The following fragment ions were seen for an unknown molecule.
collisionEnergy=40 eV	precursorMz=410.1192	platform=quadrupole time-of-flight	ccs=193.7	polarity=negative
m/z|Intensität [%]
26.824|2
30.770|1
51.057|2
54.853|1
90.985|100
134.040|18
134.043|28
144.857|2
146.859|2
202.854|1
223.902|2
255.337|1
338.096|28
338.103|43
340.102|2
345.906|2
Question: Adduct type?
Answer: [M+HCOO]-
Question: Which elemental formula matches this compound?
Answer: C17H20FN3O3S
Question: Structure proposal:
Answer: Cc1nn(-c2cccc(F)c2)cc1C(=O)N1CCS(=O)(=O)CC(C)C1
